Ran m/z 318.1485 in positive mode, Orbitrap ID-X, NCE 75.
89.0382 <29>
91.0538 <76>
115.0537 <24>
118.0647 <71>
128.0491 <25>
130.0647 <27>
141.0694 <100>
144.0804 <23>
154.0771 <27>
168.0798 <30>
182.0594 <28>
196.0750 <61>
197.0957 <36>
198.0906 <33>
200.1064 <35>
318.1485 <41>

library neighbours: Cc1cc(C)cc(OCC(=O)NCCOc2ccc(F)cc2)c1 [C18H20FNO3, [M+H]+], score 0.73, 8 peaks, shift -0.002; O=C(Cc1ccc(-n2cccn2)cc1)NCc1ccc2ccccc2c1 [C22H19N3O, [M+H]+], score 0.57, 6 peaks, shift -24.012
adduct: [M+H]+
neutral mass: 317.1416
candidate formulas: C21H19NO2 (-1.1 ppm), C12H21FN5O2P (-1.5 ppm), C16H19F4NO (+3.0 ppm), C14H19N7S (-3.3 ppm), C16H22F3NS (-4.0 ppm); 20 CHNOPSFCl formulas within 5 ppm
formula: C21H19NO2
precursor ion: C21H20NO2+
fragments: 200.1064 C13H14NO+; 198.0906 C13H12NO+; 196.0750 C13H10NO+; 168.0798 C12H10N+; 118.0647 C8H8N+
smiles: O=c1c(-c2ccccc2)c(O)c2c(n1-c1ccccc1)CCCC2
